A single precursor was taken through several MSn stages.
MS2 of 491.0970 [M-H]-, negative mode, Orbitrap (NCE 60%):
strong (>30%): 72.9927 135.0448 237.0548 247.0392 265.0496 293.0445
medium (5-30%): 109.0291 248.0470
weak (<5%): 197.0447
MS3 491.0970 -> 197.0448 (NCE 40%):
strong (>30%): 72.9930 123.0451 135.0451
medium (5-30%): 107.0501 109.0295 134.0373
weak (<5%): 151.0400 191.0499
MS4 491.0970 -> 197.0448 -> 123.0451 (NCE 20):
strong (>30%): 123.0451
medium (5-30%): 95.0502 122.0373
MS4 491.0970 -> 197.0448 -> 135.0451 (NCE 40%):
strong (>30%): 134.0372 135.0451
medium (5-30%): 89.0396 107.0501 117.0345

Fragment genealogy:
C26H19O10- -(C17H10O5)-> C9H9O5- -(C2H2O3)-> C7H7O2-
C26H19O10- -(C17H10O5)-> C9H9O5- -(CH2O3)-> C8H7O2-
Question: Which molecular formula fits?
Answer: C26H20O10
Question: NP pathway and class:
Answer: Shikimates and Phenylpropanoids / Lignans
Question: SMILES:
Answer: O=C(C=Cc1ccc(O)c2oc(-c3ccc(O)c(O)c3)cc12)OC(Cc1ccc(O)c(O)c1)C(=O)O
Question: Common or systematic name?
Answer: Salvianolic acid C
Question: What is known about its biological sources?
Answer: Salvia miltiorrhiza, Salvia prionitis, among others
